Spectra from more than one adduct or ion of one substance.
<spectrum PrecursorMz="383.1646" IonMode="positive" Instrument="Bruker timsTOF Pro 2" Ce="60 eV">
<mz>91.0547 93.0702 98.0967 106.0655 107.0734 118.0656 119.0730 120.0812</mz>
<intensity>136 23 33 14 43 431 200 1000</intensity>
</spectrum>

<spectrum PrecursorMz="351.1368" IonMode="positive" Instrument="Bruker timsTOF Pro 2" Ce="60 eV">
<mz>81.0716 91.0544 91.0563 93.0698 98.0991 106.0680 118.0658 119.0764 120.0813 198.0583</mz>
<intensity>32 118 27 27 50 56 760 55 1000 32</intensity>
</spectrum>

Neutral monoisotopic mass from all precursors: 382.1573 from 383.1646 as [M+H]+; 382.1557 from 351.1368 as [M+H-CH3OH]+.
Q: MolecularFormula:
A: C18H26N2O5S
Q: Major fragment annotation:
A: from the [M+H]+ precursor, 120.0812 C8H10N+, 119.0730 C8H9N+, 118.0656 C8H8N+, 107.0734 C7H9N+, 91.0547 C7H7+
Q: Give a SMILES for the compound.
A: COC(=O)C1(NC(=O)CN(c2ccccc2C)S(C)(=O)=O)CCCCC1
